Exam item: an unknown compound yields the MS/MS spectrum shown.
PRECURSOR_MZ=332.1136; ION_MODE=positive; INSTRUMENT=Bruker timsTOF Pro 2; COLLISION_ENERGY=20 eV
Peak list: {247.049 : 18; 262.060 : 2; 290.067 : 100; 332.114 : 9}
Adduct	[M+H]+
Neutral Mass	331.1056
Precursor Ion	C13H14F4N5O+
Fragments	290.067 C10H8F4N5O+
Neutral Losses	C3H6 (propene) to 290.067
Formula	C13H13F4N5O
Rdbe	8
Groups	amide, benzene ring, trifluoromethyl, aryl fluoride
Smiles	FC(F)(F)CC(=O)Nc1ccc(-c2nnnn2C(C)C)c(F)c1
